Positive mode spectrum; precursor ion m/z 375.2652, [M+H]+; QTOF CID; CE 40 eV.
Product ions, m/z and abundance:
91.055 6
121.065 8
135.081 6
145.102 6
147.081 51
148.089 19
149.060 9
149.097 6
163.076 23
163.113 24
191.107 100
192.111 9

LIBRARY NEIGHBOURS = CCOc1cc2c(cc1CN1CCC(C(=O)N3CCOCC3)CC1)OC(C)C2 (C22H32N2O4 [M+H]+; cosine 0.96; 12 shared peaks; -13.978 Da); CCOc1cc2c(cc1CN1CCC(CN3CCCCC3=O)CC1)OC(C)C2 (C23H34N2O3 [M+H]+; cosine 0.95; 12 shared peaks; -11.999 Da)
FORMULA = C22H34N2O3
NAME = 4-({1-[(5-ethoxy-2-methyl-2,3-dihydro-1-benzofuran-6-yl)methyl]piperidin-4-yl}methyl)morpholine
SMILES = CCOc1cc2c(cc1CN1CCC(CN3CCOCC3)CC1)OC(C)C2
